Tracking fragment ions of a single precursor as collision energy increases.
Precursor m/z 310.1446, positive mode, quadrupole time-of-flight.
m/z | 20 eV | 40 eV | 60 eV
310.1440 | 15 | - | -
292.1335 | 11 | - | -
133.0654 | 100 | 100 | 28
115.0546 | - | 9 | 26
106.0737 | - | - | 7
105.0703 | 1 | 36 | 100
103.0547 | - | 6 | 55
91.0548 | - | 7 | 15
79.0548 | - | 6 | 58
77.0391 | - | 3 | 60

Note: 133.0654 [C9H9O+] is the top peak at low CE, replaced by 105.0703 [C8H9+] once the energy is high.
Q: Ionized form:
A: [M+H]+
Q: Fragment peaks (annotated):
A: 292.1335 C19H18NO2+; 133.0654 C9H9O+; 115.0546 C9H7+; 105.0703 C8H9+; 103.0547 C8H7+; 91.0548 C7H7+; 79.0548 C6H7+; 77.0391 C6H5+
Q: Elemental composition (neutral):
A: C19H19NO3
Q: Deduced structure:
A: CCc1ccccc1C(=O)N1CCc2cccc(C(=O)O)c2C1
